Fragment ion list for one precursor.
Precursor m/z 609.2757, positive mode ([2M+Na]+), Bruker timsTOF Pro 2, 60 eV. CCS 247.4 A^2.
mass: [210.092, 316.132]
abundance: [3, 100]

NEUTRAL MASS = 293.1427
PRECURSOR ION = C32H40F2N2NaO6+
FORMULA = C16H20FNO3
GROUPS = ester, amide, benzene ring, aryl fluoride
SMILES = CCOC(=O)C1(NC(=O)c2cccc(F)c2)CCCCC1
